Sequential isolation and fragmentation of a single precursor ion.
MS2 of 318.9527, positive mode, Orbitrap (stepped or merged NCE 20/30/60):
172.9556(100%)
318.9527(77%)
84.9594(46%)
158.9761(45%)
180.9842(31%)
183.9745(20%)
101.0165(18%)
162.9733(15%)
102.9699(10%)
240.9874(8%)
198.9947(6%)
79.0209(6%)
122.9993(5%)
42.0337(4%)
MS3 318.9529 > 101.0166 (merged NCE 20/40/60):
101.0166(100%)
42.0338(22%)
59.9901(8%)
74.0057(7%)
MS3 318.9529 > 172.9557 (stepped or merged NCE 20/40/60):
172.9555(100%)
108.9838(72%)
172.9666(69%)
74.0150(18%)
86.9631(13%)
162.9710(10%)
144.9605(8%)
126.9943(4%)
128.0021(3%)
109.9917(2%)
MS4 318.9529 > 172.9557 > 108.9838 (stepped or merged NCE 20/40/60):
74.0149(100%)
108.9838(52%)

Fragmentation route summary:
C11H9Cl2N2OS2+ -(C8H4Cl2OS)-> C3H5N2S+
C11H9Cl2N2OS2+ -(C4H6N2S2)-> C7H3Cl2O+ -(CHClO)-> C6H2Cl+
Precursor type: [M+H]+. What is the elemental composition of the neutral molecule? C11H8Cl2N2OS2. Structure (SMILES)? Cc1nnc(SCC(=O)c2ccc(Cl)c(Cl)c2)s1.
